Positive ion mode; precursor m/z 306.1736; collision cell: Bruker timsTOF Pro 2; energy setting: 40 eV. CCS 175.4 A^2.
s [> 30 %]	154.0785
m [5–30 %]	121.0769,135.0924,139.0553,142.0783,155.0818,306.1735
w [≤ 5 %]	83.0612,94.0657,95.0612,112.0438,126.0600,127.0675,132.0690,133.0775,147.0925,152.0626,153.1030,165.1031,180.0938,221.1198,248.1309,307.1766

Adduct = [M+H]+
Neutral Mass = 305.1652
Fragments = 248.1309 C12H15FN5+; 154.0785 C7H9FN3+; 153.1030 C8H13N2O+; 142.0783 C6H9FN3+
Formula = C15H20FN5O
Rdbe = 8
Smiles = CCc1ncnc(N2CC(CO)C(c3cnn(C)c3)C2)c1F
